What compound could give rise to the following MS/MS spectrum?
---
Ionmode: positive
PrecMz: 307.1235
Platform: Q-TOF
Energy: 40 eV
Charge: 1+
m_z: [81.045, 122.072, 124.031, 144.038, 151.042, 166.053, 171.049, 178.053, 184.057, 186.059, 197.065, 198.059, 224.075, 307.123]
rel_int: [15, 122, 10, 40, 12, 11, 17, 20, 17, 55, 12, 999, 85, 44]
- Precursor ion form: [M+H]+
- Enter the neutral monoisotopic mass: 306.1153
- Determine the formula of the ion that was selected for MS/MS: C12H13F2N8+
- Write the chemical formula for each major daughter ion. 224.075 C9H8F2N5+; 198.059 C7H6F2N5+; 122.072 C6H8N3+
- Composition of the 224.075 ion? C9H8F2N5+
- Which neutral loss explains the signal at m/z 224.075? C3H5N3
- What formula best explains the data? C12H12F2N8
- What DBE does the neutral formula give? 10
- What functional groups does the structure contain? aniline nitrogen, pyrimidine
- Structure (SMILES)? Cc1nc(C2CN(c3cc(C(F)F)nc4ncnn34)C2)n[nH]1
